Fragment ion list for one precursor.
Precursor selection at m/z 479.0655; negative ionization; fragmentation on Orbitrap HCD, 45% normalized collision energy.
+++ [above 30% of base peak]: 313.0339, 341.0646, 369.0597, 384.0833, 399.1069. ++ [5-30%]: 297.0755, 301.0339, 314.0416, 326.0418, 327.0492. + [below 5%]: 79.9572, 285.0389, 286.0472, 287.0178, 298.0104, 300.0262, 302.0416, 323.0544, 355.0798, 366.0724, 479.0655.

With [M-H]- as the ion type, we get M = 479.0655 + 1.0073 = 480.0728.
Within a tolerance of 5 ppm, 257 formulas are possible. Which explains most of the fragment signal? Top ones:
C21H20O11S +0.3 ppm, 100%
C23H17FN4O3S2 +0.3 ppm, 100%
C13H21F5O11S +0.6 ppm, 100%
Fragment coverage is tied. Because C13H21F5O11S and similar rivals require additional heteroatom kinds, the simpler C21H20O11S is chosen (+0.3 ppm; RDBE 12).
Breaking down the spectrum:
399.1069 C21H19O8-, loss of sulfur trioxide (O3S)
384.0833 C20H16O8-, loss of CH3O3S
369.0597 C19H13O8-, loss of C2H6O3S
341.0646 C18H13O7-, loss of C3H6O4S
79.9572 O3S-, loss of C21H19O8; SO3 radical anion
Cleaved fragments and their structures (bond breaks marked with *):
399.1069 *Oc1ccc2oc3c(OC)c4c(c(O)c3c(=O)c2c1OC)C1CCCC(C)(O4)O1
79.9572 *S(=O)(=O)O
To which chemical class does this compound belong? Benzopyrans / 1-benzopyrans
Correct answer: COc1c2c(c(O)c3c(=O)c4c(OC)c(OS(=O)(=O)O)ccc4oc13)C1CCCC(C)(O2)O1 with formula C21H20O11S
